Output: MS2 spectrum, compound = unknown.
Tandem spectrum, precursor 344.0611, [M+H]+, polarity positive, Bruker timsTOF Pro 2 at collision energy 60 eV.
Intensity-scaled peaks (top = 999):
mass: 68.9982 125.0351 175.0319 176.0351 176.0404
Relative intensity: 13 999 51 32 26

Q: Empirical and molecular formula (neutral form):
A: C14H12ClF2N3O3
Q: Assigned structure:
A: Cn1nc(C(=O)N2CCOc3c(Cl)cccc32)cc1OC(F)F
